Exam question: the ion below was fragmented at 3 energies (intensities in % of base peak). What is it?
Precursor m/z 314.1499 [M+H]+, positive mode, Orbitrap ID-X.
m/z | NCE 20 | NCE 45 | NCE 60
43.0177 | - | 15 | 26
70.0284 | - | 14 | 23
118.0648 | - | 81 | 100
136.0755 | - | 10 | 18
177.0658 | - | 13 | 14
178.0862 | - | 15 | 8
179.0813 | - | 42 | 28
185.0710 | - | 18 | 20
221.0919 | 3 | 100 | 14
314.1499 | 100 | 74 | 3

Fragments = 221.0919 C11H13N2O3+, 185.0710 C11H9N2O+, 179.0813 C9H11N2O2+, 177.0658 C9H9N2O2+, 70.0284 C3H4NO+, 43.0177 C2H3O+
Formula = C17H19N3O3
Smiles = CC(=O)c1c(N2CCOCC2)nc(=O)n(-c2ccccc2)c1C
Name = 5-acetyl-6-methyl-4-(4-morpholinyl)-1-phenyl-2(1H)-pyrimidinone
